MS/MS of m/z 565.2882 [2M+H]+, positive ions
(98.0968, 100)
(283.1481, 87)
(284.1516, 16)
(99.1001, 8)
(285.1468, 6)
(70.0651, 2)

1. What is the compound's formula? C14H22N2O2S
2. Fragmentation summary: 98.0968 C6H12N+
3. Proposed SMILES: CCS(=O)(=O)c1ccc(NC2CCCNC2C)cc1
4. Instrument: Bruker timsTOF Pro 2
5. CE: stepped 20/40/60 eV
6. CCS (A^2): 234.3
